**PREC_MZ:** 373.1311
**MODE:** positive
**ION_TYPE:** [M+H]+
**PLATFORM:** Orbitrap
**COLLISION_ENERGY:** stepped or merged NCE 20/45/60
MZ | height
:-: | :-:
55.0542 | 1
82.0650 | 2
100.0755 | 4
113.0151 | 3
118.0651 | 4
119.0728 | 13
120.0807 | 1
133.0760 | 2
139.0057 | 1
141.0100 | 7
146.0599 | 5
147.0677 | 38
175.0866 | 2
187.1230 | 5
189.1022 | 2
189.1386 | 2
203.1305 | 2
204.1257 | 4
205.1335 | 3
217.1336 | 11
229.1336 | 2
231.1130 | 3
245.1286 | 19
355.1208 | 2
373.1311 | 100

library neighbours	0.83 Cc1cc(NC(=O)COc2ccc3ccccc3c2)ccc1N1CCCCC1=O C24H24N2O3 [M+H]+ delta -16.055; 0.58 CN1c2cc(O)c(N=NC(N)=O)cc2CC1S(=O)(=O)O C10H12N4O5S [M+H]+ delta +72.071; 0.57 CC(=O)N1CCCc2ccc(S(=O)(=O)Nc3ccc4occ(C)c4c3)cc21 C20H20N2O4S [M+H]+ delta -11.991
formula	C20H21ClN2O3
smiles	Cc1ccc(NC(=O)COc2ccc(Cl)cc2)cc1N1CCCCC1=O
